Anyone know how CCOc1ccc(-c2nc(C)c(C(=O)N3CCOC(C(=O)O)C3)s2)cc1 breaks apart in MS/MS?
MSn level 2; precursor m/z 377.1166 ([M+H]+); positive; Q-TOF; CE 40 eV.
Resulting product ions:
349.103 <100>  377.118 <93>(C18H21N2O5S+)  165.037 <51>  246.060 <50>(C13H12NO2S+)  321.091 <38>(C15H17N2O4S+)  218.028 <34>(C11H8NO2S+)  192.048 <25>(C10H10NOS+)  220.080 <20>(C12H14NOS+)
